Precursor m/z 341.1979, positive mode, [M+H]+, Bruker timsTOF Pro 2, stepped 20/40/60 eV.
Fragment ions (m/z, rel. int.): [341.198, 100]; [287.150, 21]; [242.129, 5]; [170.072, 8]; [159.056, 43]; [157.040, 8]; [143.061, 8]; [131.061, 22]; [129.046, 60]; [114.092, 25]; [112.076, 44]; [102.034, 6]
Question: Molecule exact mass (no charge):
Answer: 340.1899
Question: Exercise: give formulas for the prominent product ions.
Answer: 159.056 C9H7N2O+, 131.061 C8H7N2+, 129.046 C8H5N2+, 114.092 C6H12NO+, 112.076 C6H10NO+
Question: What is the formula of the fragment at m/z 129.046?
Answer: C8H5N2+
Question: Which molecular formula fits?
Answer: C19H24N4O2
Question: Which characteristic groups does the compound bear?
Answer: amide; tertiary amine; pyridine; morpholine
Question: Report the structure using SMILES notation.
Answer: CN1CCOC(CN(CC2CC2)C(=O)c2nccc3cccnc23)C1
Question: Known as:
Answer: N-(cyclopropylmethyl)-N-[(4-methylmorpholin-2-yl)methyl]-1,7-naphthyridine-8-carboxamide
